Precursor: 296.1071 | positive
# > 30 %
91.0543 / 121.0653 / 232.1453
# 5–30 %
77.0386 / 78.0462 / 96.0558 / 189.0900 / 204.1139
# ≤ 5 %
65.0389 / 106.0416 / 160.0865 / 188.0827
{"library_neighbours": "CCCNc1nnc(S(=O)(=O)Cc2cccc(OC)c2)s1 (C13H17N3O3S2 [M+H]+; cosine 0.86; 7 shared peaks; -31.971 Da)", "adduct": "[M+H]+", "formula": "C13H17N3O3S", "smiles": "O=S(=O)(Cc1cccc(OC)c1)c1nnc(C)n1CC", "name": "4-ethyl-3-[(3-methoxyphenyl)methanesulfonyl]-5-methyl-4H-1,2,4-triazole", "instrument": "Bruker timsTOF Pro 2", "collision_energy": "20/40/60 eV combined", "ccs": "158.9"}
